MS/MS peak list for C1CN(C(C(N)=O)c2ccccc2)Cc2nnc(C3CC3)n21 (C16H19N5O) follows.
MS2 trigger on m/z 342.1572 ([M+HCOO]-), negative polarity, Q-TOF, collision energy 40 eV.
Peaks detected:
{122.0714, 1000} "C6H8N3-", {225.1129, 214} "C13H13N4-", {162.0934, 103} "C10H12NO-", {208.0747, 39}
Ion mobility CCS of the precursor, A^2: 250.5
